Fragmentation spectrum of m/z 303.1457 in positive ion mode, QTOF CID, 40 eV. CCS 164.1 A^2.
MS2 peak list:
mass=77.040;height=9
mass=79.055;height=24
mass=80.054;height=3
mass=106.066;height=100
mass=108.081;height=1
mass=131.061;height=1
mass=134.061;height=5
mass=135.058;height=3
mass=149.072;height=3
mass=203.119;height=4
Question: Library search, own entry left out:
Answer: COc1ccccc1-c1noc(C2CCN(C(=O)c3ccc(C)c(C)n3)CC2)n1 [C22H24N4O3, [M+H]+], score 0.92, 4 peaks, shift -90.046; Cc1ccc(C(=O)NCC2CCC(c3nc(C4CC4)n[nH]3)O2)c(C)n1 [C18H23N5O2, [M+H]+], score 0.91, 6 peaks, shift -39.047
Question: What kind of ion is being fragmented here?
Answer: [M+H]+
Question: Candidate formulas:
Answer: C10H21F3N4OS (-1.3 ppm), C14H26Cl2F2 (+1.5 ppm), C15H18N4O3 (+1.8 ppm); 33 CHNOPSFCl formulas within 10 ppm
Question: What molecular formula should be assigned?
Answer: C15H18N4O3
Question: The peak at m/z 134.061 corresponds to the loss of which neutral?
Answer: C7H11N3O2
Question: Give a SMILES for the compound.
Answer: O=C(NC1COCC1Oc1cn[nH]c1)c1[nH]ccc1C1CC1
